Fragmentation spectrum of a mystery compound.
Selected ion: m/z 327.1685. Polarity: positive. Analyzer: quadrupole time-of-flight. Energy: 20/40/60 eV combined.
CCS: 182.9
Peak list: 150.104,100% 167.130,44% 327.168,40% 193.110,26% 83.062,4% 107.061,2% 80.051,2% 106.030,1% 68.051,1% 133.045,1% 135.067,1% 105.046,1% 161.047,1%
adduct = [M+H]+
neutral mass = 326.1604
precursor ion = C15H19N8O+
fragments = 193.110 C9H13N4O+; 167.130 C8H15N4+; 150.104 C8H12N3+
formula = C15H18N8O
rdbe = 11
groups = urea, benzene ring
smiles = CCc1nc2n(n1)CCCC2NC(=O)Nc1ccc2[nH]nnc2c1
name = 1-(1H-1,2,3-benzotriazol-5-yl)-3-{2-ethyl-5H,6H,7H,8H-[1,2,4]triazolo[1,5-a]pyridin-8-yl}urea
